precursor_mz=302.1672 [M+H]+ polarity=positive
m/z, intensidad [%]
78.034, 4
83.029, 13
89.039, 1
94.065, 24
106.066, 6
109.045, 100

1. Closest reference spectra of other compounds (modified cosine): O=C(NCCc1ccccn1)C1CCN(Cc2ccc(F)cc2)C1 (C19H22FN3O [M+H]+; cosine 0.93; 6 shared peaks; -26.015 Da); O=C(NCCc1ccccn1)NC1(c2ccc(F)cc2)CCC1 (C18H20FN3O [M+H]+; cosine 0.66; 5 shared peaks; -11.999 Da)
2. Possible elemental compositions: C9H22ClF2N7 (+2.0 ppm), C17H20FN3O (+2.9 ppm), C12H20F5N3 (+7.3 ppm), C14H24FN3OS (-8.3 ppm); 20 CHNOPSFCl formulas within 10 ppm
3. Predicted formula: C17H20FN3O
4. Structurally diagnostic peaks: 109.045 = fluorobenzyl
5. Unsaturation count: 9
6. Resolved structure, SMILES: CCNC(=O)N(CCc1ccccn1)Cc1ccc(F)cc1
7. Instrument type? Bruker timsTOF Pro 2
8. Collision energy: 60 eV
9. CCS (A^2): 169.8
